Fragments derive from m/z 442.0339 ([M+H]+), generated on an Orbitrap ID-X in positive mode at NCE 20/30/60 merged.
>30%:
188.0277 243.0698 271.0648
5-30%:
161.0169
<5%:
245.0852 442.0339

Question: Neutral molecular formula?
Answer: C19H16BrN5OS
Question: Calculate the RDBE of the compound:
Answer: 14
Question: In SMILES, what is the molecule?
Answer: CCc1nnc2c(SCC(=O)Nc3ccccc3Br)nc3ccccc3n12
